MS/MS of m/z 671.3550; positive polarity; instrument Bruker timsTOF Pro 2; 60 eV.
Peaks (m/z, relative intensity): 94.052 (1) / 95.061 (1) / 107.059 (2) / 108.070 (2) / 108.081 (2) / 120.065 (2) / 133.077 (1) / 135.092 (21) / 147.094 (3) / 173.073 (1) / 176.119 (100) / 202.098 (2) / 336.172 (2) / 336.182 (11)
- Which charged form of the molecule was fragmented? [2M+H]+
- what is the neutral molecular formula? C19H21N5O
- Compound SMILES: C1CC1n1cnc2c1CCN(Cc1nnc(-c3ccc(C)cc3)o1)C2
